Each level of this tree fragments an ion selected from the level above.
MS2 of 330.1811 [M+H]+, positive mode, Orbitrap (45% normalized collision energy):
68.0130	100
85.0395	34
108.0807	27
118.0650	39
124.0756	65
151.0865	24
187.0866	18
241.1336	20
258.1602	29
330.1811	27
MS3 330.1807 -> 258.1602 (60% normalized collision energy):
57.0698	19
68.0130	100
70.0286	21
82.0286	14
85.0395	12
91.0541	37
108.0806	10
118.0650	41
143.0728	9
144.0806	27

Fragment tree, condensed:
C18H24N3O3+ -(C3H4O2)-> C15H20N3O+
Formula	C18H23N3O3
Smiles	CCCCNc1cc(=O)n(-c2ccccc2C)nc1C(=O)OCC
